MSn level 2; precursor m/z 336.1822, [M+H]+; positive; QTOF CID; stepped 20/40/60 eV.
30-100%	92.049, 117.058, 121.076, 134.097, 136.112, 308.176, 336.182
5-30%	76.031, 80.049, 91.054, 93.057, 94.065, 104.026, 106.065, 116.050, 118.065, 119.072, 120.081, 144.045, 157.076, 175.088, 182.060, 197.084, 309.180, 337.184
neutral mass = 335.1746
formula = C19H21N5O
fragments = 136.112 C9H14N+; 134.097 C9H12N+; 121.076 C7H9N2+; 117.058 C8H7N+; 92.049 C6H6N+
smiles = CC(C)C(c1cccnc1)N(C)C(=O)c1cccc(-n2ccnn2)c1
